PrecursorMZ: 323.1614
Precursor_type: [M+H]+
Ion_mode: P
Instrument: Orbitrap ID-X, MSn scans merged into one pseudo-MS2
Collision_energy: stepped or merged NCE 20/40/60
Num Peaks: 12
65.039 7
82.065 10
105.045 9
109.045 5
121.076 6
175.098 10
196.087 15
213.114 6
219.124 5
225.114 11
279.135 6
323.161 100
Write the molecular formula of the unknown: C17H18N6O. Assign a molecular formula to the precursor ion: C17H19N6O+. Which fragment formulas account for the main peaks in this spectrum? 279.135 C15H15N6+; 213.114 C12H13N4+; 196.087 C12H10N3+; 121.076 C7H9N2+. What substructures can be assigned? alcohol, pyridine, pyrazole, pyrimidine. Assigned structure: OCCn1cc(Nc2nc(-c3cccnc3)nc3c2CCC3)cn1.
